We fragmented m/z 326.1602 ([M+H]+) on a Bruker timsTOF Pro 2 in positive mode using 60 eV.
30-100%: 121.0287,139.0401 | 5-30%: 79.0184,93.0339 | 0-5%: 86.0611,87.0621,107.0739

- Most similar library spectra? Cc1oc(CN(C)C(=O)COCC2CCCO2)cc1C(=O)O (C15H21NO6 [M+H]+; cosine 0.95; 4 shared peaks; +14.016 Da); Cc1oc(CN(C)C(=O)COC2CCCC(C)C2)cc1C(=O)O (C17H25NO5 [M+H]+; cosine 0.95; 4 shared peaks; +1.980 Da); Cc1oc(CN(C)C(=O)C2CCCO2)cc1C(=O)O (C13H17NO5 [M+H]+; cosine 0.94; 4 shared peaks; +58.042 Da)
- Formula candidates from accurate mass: C16H23NO6 (+1.2 ppm), C17H27NOS2 (-1.5 ppm), C17H19N5O2 (-2.9 ppm); 29 CHNOPSFCl formulas within 10 ppm
- Deduce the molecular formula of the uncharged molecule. C16H23NO6
- Structure, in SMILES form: Cc1oc(CN(C)C(=O)C(C)OCC2CCCO2)cc1C(=O)O
- Any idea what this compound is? 2-methyl-5-({N-methyl-2-[(oxolan-2-yl)methoxy]propanamido}methyl)furan-3-carboxylic acid
